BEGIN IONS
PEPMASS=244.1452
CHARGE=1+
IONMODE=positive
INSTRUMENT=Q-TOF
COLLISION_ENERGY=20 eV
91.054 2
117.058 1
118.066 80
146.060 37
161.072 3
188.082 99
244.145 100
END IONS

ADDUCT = [M+H]+
CANDIDATE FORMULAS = C11H18FN3O2 (-1.6 ppm), C6H19ClFN7 (+1.9 ppm), C14H17N3O (+3.1 ppm), C12H22NO2P (-3.7 ppm), C8H19F2N3O3 (-6.3 ppm); 8 CHNOPSFCl formulas within 10 ppm
FORMULA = C14H17N3O
FRAGMENTS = 188.082 C10H10N3O+, 146.060 C9H8NO+, 118.066 C8H8N+
NEUTRAL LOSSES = C4H8 (butene) to 188.082
SMILES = CC(C)(C)c1noc(C2(c3cccnc3)CC2)n1
